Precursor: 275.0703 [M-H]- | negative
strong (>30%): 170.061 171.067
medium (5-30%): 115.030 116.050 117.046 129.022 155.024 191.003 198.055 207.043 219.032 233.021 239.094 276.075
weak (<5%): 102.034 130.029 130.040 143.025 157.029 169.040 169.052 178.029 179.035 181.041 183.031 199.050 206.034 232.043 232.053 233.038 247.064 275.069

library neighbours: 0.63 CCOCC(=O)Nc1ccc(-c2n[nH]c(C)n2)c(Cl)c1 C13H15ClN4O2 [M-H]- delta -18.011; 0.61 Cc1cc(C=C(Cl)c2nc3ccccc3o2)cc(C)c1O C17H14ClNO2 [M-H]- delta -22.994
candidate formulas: C13H13ClN4O (-0.8 ppm), C7H14F2N2O7 (+2.4 ppm), C7H17FN2O6S (-5.6 ppm), C13H15F3OS (-7.2 ppm); 42 CHNOPSFCl formulas within 10 ppm
formula: C13H13ClN4O
smiles: Cc1nc(-c2ccc(NC(=O)C3CC3)cc2Cl)n[nH]1
instrument: Bruker timsTOF Pro 2
collision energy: 40 eV
ccs: 180.2
